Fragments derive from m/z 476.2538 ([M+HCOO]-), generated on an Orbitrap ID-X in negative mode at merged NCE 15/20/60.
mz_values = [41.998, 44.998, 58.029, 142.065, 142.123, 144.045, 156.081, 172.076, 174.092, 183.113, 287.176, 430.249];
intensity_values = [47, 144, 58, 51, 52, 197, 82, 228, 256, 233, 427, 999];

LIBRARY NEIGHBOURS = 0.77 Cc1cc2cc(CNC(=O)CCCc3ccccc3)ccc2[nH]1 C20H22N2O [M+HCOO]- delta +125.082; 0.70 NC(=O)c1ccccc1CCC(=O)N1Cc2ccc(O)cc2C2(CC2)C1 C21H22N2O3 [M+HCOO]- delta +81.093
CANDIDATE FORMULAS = C17H39F2N5OS2 (-1.9 ppm), C15H30F5N9 (+2.7 ppm), C17H36F3N5O2S (+3.3 ppm), C19H34F5N3O2 (-3.5 ppm), C27H33N3O2 (-3.9 ppm); 31 CHNOPSFCl formulas within 5 ppm
FORMULA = C27H33N3O2
PRECURSOR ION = C28H34N3O4-
FRAGMENTS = 430.249 C27H32N3O2-, 287.176 C17H23N2O2-, 174.092 C11H12NO-
GROUPS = amide; lactam; benzene ring; indole
SMILES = CC(C)CCNC(=O)C1(C)CCc2ccccc2C(=O)N1CCc1c[nH]c2ccccc12
